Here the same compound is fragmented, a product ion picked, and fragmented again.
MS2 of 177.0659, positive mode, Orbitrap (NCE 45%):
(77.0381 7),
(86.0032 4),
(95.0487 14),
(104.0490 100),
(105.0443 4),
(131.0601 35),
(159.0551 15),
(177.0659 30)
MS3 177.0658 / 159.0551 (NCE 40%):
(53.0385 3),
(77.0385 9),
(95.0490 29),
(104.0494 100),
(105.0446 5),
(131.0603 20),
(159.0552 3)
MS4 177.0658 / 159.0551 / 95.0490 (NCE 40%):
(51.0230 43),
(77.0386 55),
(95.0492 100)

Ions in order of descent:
C9H9N2O2+, minus H2O gives C9H7N2O+
Question: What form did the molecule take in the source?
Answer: [M+H]+
Question: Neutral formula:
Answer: C9H8N2O2
Question: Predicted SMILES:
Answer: Cc1cc(C(=O)O)c2[nH]ncc2c1
Question: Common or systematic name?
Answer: 5-methyl-1H-indazole-7-carboxylic acid
